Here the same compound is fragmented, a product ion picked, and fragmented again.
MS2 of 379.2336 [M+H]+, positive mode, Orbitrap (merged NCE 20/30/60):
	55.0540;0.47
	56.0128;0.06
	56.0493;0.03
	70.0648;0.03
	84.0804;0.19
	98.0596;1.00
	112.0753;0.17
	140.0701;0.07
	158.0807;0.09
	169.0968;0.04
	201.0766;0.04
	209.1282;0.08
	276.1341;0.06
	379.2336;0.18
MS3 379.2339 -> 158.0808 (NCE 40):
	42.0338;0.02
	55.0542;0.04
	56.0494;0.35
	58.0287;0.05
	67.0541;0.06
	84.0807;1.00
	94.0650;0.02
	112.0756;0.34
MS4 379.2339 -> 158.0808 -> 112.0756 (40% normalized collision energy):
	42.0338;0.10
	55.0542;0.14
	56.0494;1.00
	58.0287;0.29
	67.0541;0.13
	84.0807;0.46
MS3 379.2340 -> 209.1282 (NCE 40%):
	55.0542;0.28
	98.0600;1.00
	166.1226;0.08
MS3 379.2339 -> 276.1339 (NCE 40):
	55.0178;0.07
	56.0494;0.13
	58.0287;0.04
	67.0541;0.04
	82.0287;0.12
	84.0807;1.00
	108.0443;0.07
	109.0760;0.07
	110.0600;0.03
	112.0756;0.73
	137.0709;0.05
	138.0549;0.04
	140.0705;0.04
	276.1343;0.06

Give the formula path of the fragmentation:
C19H31N4O4+ -(C8H14N2O2)-> C11H17N2O2+
C19H31N4O4+ -(C5H13NO)-> C14H18N3O3+
FORMULA: C19H30N4O4
SMILES: COCC1(c2noc(C3CCN(C(=O)N4CCCC4)CC3)n2)CCOCC1
